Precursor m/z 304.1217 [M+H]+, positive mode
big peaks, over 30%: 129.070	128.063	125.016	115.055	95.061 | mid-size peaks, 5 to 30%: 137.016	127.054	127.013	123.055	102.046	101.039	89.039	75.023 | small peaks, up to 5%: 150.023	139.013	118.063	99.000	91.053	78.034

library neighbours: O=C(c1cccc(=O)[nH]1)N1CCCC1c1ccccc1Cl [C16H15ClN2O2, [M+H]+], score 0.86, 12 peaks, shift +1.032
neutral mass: 303.1138
candidate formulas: C16H18ClN3O (+1.9 ppm), C14H17N5OS (-3.2 ppm), C15H23Cl2NO (-4.1 ppm), C14H22FNOS2 (+5.7 ppm), C9H12F3N9 (-7.8 ppm); 38 CHNOPSFCl formulas within 10 ppm
formula: C16H18ClN3O
precursor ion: C16H19ClN3O+
fragments: 129.070 C10H9+; 128.063 C10H8+; 125.016 C7H6Cl+; 115.055 C9H7+; 95.061 C5H7N2+
diagnostic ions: 125.016 = chlorobenzyl
groups: amide; benzene ring; pyrazole; aryl chloride
smiles: Cc1cc(CC(=O)NCC2(c3ccccc3Cl)CC2)n[nH]1
instrument: Bruker timsTOF Pro 2
collision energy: 60 eV
ccs: 172.0
